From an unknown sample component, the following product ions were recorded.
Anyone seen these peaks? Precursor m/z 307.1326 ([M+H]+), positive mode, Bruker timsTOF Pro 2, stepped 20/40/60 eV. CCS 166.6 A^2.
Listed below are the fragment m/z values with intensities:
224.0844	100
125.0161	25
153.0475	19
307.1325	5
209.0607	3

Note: [M+H]+ assumed; M = 307.1326 - 1.0073 = 306.1253 Da.
Elemental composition C15H19ClN4O (+1.9 ppm, RDBE 8), picked from 42 formulas within 10 ppm.
Identify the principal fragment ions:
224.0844 C12H15ClNO+, loss of C3H5N3
153.0475 C9H10Cl+, loss of C6H10N4O
125.0161 C7H6Cl+, loss of C8H14N4O; chlorobenzyl
Substructure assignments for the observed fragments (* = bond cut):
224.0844 *CCNC(=O)C(C)(C)c1cccc(Cl)c1
153.0475 *C(C)(C)c1cccc(Cl)c1
The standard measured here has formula C15H19ClN4O and structure Cc1nncn1CCNC(=O)C(C)(C)c1cccc(Cl)c1.
